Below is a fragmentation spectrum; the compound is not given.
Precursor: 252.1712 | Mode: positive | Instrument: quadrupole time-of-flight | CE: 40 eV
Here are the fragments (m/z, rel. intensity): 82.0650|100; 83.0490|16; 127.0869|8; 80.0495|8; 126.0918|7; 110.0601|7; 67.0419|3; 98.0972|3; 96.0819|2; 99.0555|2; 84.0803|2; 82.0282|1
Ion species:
[M+H]+
What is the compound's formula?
C13H21N3O2
Which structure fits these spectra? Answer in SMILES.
C1CC(Cc2nc(C3CCOCC3)no2)CCN1
Title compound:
4-{[3-(oxan-4-yl)-1,2,4-oxadiazol-5-yl]methyl}piperidine
